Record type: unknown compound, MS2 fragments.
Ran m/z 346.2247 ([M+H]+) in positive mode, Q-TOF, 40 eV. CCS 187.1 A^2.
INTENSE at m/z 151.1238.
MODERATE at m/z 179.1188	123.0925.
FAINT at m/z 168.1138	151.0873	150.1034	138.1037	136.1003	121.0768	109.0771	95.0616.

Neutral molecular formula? C18H27N5O2. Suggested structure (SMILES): CCc1nn(C)c(CC)c1CC(=O)NC1CCOC1c1cnn(C)c1.
